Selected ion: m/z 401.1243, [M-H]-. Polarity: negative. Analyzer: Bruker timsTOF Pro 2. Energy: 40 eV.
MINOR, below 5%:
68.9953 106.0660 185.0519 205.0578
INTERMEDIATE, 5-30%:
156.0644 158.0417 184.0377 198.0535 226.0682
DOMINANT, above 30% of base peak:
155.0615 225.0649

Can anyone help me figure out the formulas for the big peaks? 225.0649 C11H8F3N2-; 185.0519 C11H6FN2-; 155.0615 C10H7N2-; 106.0660 C7H8N-. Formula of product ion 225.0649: C11H8F3N2-. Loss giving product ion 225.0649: C9H8N2O2. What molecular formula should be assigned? C20H17F3N4O2. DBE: 13. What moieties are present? amide; benzene ring; pyrazole; trifluoromethyl. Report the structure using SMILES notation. Cc1ccccc1-n1ncc(C(=O)Nc2ccc(CC(N)=O)cc2)c1C(F)(F)F.
